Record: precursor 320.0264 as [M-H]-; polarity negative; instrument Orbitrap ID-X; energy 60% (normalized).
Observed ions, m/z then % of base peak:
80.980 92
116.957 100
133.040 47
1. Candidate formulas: C7H11F3N3O6P (-0.2 ppm), C14H12ClN3O2S (-0.6 ppm), C11H15NO6S2 (-1.3 ppm), C15H4F5N3 (+3.5 ppm); 40 CHNOPSFCl formulas within 5 ppm
2. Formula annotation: C14H12ClN3O2S
3. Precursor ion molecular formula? C14H11ClN3O2S-
4. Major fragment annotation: 133.040 C7H5N2O-, 116.957 C4H2ClS-, 80.980 C4HS-
5. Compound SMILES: O=C(NCCn1cc(-c2ccoc2)cn1)c1ccc(Cl)s1
